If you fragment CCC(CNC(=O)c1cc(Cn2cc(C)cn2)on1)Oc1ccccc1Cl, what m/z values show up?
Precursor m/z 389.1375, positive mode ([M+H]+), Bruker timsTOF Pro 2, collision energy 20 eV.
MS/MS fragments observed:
95.0611[4.0] (C5H7N2+)
164.0827[100.0] (C8H10N3O+)
179.0827[5.7]
207.0884[4.2] (C9H11N4O2+)
219.0889[12.0]
261.1352[60.0] (C13H17N4O2+)
389.1386[8.5] (C19H22ClN4O3+)
Ion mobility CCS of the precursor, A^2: 196.4
